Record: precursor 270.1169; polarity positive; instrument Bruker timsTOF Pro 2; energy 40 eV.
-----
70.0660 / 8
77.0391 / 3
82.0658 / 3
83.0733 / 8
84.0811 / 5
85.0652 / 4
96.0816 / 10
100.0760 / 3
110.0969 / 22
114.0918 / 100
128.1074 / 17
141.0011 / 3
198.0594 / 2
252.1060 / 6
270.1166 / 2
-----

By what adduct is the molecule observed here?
[M+H]+
Molecular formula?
C13H19NO3S
Major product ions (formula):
128.1074 C7H14NO+; 114.0918 C6H12NO+; 110.0969 C7H12N+; 96.0816 C6H10N+; 83.0733 C5H9N+
Rings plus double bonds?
5
Functional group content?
sulfone; alcohol; tertiary amine; benzene ring; pyrrolidine
Putative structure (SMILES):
OCC1CCCN1CCS(=O)(=O)c1ccccc1
